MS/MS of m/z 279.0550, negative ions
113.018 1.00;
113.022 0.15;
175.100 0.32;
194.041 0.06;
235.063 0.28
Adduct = [M-H]-
Candidate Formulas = C8H16ClF3N2OS (-0.4 ppm), C11H12N4O3S (-2.6 ppm), C13H13ClN2O3 (+2.9 ppm), C11H17FO3S2 (+7.0 ppm); 42 CHNOPSFCl formulas within 10 ppm
Formula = C11H12N4O3S
Precursor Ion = C11H11N4O3S-
Smiles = CCc1cc(C(=O)NCc2nc(C(=O)O)cs2)n[nH]1
Instrument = Bruker timsTOF Pro 2
Collision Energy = 20 eV
Ccs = 165.0
